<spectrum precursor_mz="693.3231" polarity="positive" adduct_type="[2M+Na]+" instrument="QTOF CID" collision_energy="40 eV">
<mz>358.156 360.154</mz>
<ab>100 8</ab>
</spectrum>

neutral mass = 335.1667
formula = C17H25N3O2S
rdbe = 7
